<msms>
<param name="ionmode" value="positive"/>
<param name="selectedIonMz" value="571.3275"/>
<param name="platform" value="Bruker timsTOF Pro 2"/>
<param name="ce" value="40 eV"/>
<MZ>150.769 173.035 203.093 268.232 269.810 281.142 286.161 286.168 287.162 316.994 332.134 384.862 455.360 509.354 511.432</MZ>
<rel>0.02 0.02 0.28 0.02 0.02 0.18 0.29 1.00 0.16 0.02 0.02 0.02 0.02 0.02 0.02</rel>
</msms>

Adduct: [2M+H]+
Neutral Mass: 285.1590
Formula: C15H19N5O
Precursor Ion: C30H39N10O2+
Fragments: 286.168 C15H20N5O+
Rdbe: 9
Smiles: Cc1ccc(C(=O)N2CCCCC2c2n[nH]c(C)n2)cn1
